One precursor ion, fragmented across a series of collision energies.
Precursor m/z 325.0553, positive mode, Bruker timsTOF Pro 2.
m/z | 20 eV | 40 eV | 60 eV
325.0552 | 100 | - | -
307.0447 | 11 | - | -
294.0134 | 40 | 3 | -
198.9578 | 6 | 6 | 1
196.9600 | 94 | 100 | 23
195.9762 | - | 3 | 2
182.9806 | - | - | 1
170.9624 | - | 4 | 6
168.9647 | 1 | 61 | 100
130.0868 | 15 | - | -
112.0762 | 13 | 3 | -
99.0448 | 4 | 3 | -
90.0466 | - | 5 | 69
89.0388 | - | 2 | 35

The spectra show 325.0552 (C14H18BrN2O2+) as the strongest signal at low energy, with 168.9647 (C7H6Br+) taking its place at high energy.
- Which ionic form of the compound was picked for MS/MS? [M+H]+
- Fragment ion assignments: 307.0447 C14H16BrN2O+; 294.0134 C13H13BrNO2+; 196.9600 C8H6BrO+; 168.9647 C7H6Br+; 112.0762 C6H10NO+; 90.0466 C7H6+; 89.0388 C7H5+
- Assigned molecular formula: C14H17BrN2O2
- Compound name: 3-bromo-5-methyl-N-(1-methyl-6-oxopiperidin-3-yl)benzamide
- Any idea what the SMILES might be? O=C(NC1CCC(=O)N(C)C1)c1cc(C)cc(Br)c1
